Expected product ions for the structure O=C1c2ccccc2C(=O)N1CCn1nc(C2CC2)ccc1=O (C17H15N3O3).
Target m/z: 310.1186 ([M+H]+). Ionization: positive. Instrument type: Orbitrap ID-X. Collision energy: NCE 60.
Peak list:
**Large (above 30% of base peak)** 174.055 [C10H8NO2+] / 163.087 [C9H11N2O+] / 147.044
**Medium (5-30%)** 137.071 [C7H9N2O+] / 130.029 [C8H4NO+] / 129.033 [C9H5O+] / 120.044 [C7H6NO+] / 93.057 [C6H7N+] / 92.049 [C6H6N+]
**Small (below 5%)** 148.039 [C8H6NO2+] / 133.028 [C8H5O2+] / 119.060 [C7H7N2+] / 103.054 / 94.065 / 91.054 [C7H7+] / 67.054
